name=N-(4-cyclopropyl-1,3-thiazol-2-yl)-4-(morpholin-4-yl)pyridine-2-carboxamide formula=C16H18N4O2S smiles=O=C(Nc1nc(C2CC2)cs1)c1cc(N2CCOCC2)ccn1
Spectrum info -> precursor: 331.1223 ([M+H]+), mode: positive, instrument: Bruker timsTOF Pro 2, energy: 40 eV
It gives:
135.0924 3
163.0875 100
165.1032 6
181.0980 5
313.1120 3
331.1239 10
